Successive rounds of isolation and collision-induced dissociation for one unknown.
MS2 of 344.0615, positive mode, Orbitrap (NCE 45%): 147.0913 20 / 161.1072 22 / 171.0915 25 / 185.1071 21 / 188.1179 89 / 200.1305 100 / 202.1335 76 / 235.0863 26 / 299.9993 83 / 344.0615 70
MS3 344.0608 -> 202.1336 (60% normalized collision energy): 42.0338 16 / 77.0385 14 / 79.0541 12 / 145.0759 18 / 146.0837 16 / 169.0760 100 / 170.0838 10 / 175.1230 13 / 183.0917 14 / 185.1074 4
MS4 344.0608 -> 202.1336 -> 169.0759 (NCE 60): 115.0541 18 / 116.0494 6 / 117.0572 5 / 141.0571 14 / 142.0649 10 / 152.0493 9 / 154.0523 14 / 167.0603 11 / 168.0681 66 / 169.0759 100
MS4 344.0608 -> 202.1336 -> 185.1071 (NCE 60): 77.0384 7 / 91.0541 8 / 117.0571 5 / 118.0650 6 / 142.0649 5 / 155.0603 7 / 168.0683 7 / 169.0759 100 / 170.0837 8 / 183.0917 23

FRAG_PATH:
C13H19IN3+ -(CH3I)-> C12H16N3+ -(CH7N)-> C11H9N2+
C13H19IN3+ -(CH3I)-> C12H16N3+ -(H3N)-> C12H13N2+
{"adduct": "[M+H]+", "formula": "C13H18IN3", "smiles": "CCC(CC)c1cc(C)nc2c(I)c(C)nn12"}
